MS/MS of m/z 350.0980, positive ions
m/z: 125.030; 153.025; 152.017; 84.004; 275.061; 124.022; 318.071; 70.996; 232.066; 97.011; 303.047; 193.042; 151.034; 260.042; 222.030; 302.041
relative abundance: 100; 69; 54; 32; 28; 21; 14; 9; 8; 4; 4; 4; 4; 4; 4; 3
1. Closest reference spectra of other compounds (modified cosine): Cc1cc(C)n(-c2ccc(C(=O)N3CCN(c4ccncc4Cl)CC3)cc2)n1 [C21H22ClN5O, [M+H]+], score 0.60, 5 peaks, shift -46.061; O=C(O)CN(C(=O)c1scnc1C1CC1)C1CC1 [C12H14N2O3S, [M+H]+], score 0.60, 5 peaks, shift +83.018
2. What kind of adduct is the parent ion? [M+H]+
3. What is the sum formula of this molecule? C16H16FN3O3S
4. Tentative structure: COc1cc(-c2noc(-c3sc(C(C)OC)nc3C)n2)ccc1F
5. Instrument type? Bruker timsTOF Pro 2
6. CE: 40 eV
7. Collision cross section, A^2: 185.1
